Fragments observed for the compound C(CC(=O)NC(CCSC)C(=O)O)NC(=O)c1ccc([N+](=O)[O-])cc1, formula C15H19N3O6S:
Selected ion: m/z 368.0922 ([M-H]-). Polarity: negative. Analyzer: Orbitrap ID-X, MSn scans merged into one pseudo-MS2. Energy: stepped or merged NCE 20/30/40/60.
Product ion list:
strong (>30%): 41.9981 46.9957 96.0451 154.0502 165.0293 202.0530 368.0898
medium (5-30%): 45.9931 69.0343 110.0607 148.0427 158.0637
